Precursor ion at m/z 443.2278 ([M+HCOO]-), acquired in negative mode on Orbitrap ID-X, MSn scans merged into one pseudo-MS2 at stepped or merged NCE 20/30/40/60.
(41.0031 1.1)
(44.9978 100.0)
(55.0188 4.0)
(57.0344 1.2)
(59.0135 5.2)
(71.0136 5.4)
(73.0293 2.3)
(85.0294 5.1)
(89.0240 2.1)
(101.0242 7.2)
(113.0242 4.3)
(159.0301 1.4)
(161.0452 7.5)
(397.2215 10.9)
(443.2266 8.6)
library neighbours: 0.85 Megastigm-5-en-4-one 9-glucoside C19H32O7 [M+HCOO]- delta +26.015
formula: C21H34O7
class: Lipids and lipid-like molecules > Prenol lipids > Terpene glycosides
smiles: CC1=CC2C(CC1OC1OC(CO)C(O)C(O)C1O)C(C)CC(=O)C2C(C)C
